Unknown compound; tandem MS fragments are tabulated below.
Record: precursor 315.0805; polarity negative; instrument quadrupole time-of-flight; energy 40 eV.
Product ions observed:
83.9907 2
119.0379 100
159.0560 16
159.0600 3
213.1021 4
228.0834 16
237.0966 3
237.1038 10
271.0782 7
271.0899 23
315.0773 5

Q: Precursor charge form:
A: [M-H]-
Q: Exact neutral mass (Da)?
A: 316.0882
Q: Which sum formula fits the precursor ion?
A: C16H15N2O3S-
Q: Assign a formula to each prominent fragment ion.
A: 271.0899 C15H15N2OS-; 119.0379 C7H5NO-
Q: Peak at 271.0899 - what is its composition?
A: C15H15N2OS-
Q: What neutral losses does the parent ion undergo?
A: CO2 (carbon dioxide) to 271.0899
Q: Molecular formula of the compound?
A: C16H16N2O3S
Q: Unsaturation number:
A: 10
Q: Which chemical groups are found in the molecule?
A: carboxylic acid; amide; benzene ring; thiazole
Q: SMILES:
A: O=C(O)c1cccc(C(=O)NC2(c3nccs3)CCCC2)c1
Q: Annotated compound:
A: 3-{[1-(1,3-thiazol-2-yl)cyclopentyl]carbamoyl}benzoic acid
